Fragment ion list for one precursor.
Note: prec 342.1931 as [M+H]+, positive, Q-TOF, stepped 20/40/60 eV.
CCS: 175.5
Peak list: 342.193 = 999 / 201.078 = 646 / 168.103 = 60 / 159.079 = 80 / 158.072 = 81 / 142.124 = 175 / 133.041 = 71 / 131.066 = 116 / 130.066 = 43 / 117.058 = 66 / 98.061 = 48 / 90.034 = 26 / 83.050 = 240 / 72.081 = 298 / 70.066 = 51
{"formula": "C18H23N5O2", "smiles": "O=C(NCc1ccnc(-n2cccn2)c1)N(CC1CCOC1)C1CC1"}
